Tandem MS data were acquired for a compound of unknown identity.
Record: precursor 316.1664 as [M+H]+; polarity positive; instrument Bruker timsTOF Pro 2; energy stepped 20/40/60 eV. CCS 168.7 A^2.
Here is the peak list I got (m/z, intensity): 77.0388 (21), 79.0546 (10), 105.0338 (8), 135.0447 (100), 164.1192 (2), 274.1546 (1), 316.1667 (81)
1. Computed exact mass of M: 315.1583
2. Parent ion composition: C17H22N3O3+
3. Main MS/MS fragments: 135.0447 C8H7O2+, 105.0338 C7H5O+, 79.0546 C6H7+, 77.0388 C6H5+
4. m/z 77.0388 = C6H5+
5. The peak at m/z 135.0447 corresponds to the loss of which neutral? C9H15N3O
6. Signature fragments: 77.0388 = phenyl
7. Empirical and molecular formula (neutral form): C17H21N3O3
8. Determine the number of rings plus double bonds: 9
9. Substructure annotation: secondary amine, benzene ring
10. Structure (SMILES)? Cc1nnc(CC2CCC(NCc3cccc4c3OCO4)C2)o1
